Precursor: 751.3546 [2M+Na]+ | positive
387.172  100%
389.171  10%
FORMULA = C19H28N2O3S
PRECURSOR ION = C38H56N4NaO6S2+
INSTRUMENT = Bruker timsTOF Pro 2
COLLISION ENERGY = 40 eV
CCS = 265.5
